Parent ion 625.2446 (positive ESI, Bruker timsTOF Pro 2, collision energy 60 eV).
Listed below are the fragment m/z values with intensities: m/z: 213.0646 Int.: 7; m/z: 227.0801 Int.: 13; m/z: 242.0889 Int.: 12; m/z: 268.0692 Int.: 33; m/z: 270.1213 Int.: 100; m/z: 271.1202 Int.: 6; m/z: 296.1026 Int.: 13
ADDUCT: [2M+H]+
FORMULA: C14H15F3N4O
PRECURSOR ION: C28H31F6N8O2+
RDBE: 8
NAME: 4-[4-cyano-3-(trifluoromethyl)phenyl]-1,4-diazepane-1-carboxamide
SMILES: N#Cc1ccc(N2CCCN(C(N)=O)CC2)cc1C(F)(F)F
